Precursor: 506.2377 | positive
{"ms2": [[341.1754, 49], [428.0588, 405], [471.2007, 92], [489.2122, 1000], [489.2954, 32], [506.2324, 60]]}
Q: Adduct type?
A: [M+NH4]+
Q: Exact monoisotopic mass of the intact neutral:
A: 488.2046
Q: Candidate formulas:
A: C26H32O9 (-1.6 ppm), C19H28F3N8O2P (+2.8 ppm), C18H38FN4O4PS2 (-3.6 ppm), C18H32F4N6OS2 (+4.8 ppm); 136 CHNOPSFCl formulas within 5 ppm
Q: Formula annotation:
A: C26H32O9
Q: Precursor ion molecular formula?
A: C26H36NO9+
Q: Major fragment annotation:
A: 489.2122 C26H33O9+; 471.2007 C26H31O8+; 341.1754 C21H25O4+
Q: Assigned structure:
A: C=C1CC2(O)C3(C)CCC(=O)C(C)(C)C3=C(O)C(=O)C2(C)C2C(=O)OC(C)(C(=O)OC)C(=O)C12C
Q: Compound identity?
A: Terretonin
Q: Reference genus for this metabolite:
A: Aspergillus
Q: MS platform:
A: Orbitrap ID-X
Q: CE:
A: NCE 15
